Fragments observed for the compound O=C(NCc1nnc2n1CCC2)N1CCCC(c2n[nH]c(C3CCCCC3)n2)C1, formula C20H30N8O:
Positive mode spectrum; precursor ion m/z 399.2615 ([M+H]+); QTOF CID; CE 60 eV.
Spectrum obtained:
# s (above 30% of base peak)
235.1922, 206.1656, 165.0777, 122.0717
# m (5-30%)
233.1768, 218.1661, 204.1504, 178.1342, 166.1346
# w (below 5%)
261.1703, 164.1192, 110.0972
Ion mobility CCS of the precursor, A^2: 195.2
